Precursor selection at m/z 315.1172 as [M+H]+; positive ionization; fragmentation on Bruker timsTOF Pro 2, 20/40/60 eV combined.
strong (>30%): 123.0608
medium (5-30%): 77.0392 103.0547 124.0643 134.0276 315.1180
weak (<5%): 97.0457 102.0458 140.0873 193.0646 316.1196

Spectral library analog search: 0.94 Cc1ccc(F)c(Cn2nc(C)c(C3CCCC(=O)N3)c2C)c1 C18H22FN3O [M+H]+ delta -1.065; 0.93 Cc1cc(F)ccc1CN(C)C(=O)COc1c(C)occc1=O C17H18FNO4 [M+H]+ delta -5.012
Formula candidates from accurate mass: C14H19FN2O3S (-0.4 ppm), C25H14 (+1.2 ppm), C11H20F2N2O4S (-4.0 ppm); 52 CHNOPSFCl formulas within 10 ppm
Best-fit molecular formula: C14H19FN2O3S
Formula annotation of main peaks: 134.0276 C4H8NO2S+; 123.0608 C8H8F+; 103.0547 C8H7+
Degrees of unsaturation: 6
Report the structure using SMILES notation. Cc1ccc(CNC(=O)CCN2CCCS2(=O)=O)cc1F
